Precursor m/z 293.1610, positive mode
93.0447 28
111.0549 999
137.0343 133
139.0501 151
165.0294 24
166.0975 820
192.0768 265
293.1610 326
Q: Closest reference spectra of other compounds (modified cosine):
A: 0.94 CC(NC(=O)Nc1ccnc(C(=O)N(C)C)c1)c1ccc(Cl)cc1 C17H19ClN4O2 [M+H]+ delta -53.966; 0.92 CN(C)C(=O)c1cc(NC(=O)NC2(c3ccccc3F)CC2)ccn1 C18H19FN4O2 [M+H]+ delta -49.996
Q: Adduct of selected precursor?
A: [M+H]+
Q: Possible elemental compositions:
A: C14H20N4O3 (+0.6 ppm), C12H22F2N4S (+1.4 ppm), C11H21FN4O4 (-3.3 ppm), C9H21ClN8O (+3.6 ppm), C8H21N8O2P (+4.2 ppm); 6 CHNOPSFCl formulas within 5 ppm
Q: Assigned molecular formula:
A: C14H20N4O3
Q: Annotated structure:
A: CN(C)C(=O)c1cc(NC(=O)NC2(C)CCOC2)ccn1
Q: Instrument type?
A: Orbitrap ID-X
Q: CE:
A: stepped or merged NCE 20/30/60
